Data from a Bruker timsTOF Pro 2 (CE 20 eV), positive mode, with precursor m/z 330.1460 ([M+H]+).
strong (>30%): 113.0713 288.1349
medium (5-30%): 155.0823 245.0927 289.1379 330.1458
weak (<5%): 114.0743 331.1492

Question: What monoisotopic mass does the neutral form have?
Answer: 329.1376
Question: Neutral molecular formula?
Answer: C17H19N3O4
Question: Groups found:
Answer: amide; methoxy; benzene ring; piperazine
Question: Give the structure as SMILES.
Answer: COc1ccccc1-c1cc(C(=O)N2CCN(C(C)=O)CC2)no1
